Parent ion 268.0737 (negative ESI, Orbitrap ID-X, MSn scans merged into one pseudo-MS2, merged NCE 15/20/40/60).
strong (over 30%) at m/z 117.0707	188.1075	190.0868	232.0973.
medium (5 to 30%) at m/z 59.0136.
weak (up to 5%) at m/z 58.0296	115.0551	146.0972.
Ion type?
[M+Cl]-
What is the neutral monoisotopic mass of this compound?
233.1052
The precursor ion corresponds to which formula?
C13H15ClNO3-
Write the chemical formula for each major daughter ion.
232.0973 C13H14NO3-, 190.0868 C11H12NO2-, 188.1075 C12H14NO-, 117.0707 C9H9-, 59.0136 C2H3O2-
What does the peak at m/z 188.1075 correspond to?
C12H14NO-
From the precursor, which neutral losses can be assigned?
ClH (hydrogen chloride) to 232.0973
Diagnostic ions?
59.0136 = acetate or sugar cross-ring ion
Formula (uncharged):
C13H15NO3
In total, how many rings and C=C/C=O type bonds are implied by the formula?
7
Predicted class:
Organoheterocyclic compounds / Tetrahydroisoquinolines
Please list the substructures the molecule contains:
carboxylic acid; amide; benzene ring
Structure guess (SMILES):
CC(=O)N1CCc2ccccc2C1CC(=O)O
